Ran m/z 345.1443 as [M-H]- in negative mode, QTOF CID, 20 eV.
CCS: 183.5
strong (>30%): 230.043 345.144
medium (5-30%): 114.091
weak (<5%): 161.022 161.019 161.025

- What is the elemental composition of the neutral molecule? C16H21F3N2O3
- Library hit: 2,6-dimethyl-N-{1-[4-(trifluoromethoxy)phenyl]ethyl}morpholine-4-carboxamide
- Enter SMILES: CC1CN(C(=O)NC(C)c2ccc(OC(F)(F)F)cc2)CC(C)O1
